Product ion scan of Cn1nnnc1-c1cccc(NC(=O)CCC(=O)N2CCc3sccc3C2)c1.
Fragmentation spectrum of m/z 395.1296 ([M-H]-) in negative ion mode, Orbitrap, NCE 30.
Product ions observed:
mz,intensity
41.998,4
98.024,3
131.048,21
138.038,5
146.072,26
174.078,100
199.051,4
200.082,11
213.054,4
220.043,28
228.078,12
230.104,4
256.083,75
395.129,8
